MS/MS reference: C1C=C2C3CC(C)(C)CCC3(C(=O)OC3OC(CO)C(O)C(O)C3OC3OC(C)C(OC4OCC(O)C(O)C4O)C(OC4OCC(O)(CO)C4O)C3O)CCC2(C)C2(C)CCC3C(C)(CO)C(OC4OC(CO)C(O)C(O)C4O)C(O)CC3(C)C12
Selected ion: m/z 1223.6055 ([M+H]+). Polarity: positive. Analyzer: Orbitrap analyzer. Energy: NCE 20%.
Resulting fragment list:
85.0278 [11] | 97.0278 [11] | 111.0435 [16] | 115.0384 [14] | 129.0540 [18] | 147.0645 [14] | 173.1323 [7] | 187.1475 [10] | 225.0752 [9] | 243.0857 [12] | 261.0962 [8] | 273.0970 [15] | 279.1072 [34] | 309.1176 [23] | 407.3302 [15] | 423.3255 [17] | 435.3253 [27] | 453.3358 [56] | 471.3461 [100] | 635.4162 [9]
